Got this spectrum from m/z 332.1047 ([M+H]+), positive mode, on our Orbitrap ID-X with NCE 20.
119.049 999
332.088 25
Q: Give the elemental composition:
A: C18H18ClNO3
Q: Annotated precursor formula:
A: C18H19ClNO3+
Q: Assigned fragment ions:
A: 119.049 C8H7O+
Q: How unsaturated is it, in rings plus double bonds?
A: 10
Q: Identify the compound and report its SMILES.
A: Cc1ccccc1C(=O)OCC(=O)NCCc1ccc(Cl)cc1
